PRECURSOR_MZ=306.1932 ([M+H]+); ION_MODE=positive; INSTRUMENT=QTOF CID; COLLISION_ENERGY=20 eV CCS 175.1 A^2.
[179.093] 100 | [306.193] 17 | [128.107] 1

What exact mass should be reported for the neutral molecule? 305.1852
Assigned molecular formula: C15H23N5O2
Anyone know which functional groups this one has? urea; morpholine
Connectivity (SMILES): C1COCC(C2CC2)N1C(=O)Nc1cc(C)nnc1N(C)C
Putative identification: 3-cyclopropyl-N-[3-(dimethylamino)-6-methylpyridazin-4-yl]morpholine-4-carboxamide
